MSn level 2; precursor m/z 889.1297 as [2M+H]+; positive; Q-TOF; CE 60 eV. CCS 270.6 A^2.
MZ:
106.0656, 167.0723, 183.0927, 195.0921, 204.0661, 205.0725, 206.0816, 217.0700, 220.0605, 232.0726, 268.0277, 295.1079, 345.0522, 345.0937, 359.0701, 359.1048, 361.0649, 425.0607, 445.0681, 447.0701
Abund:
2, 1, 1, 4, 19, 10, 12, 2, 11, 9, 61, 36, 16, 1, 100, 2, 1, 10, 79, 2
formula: C18H15F3N2O6S
precursor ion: C36H31F6N4O12S2+
smiles: O=C(O)C1CC(=O)N(c2ccc(S(=O)(=O)Nc3cccc(OC(F)(F)F)c3)cc2)C1
